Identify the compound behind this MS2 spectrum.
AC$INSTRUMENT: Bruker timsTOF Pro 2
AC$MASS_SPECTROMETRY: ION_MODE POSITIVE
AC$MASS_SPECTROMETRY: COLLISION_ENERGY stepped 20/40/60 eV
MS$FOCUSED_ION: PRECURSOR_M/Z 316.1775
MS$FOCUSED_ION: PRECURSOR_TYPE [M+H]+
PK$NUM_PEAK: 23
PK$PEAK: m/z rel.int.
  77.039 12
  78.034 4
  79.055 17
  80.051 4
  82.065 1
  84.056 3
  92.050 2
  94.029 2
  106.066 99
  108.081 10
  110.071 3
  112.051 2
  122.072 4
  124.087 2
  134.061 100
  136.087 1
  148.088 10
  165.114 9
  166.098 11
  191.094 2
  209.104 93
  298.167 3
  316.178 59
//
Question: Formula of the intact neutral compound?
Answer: C16H21N5O2
Question: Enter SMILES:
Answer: Cc1n[nH]c(C2CCC(CNC(=O)c3cccn3C3CC3)O2)n1
